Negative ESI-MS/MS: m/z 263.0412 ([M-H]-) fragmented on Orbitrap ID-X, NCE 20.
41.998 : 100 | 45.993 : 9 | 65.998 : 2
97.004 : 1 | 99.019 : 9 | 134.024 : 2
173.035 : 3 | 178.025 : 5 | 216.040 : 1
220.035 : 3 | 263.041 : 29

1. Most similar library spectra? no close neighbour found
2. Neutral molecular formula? C10H8N4O5
3. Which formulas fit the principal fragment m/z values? 178.025 C7H4N3O3-, 99.019 C3H3N2O2-, 45.993 NO2-, 41.998 CNO-
4. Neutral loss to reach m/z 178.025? C3H3NO2
5. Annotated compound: Furagin
6. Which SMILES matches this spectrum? O=C1CN(N=CC=Cc2ccc([N+](=O)[O-])o2)C(=O)N1
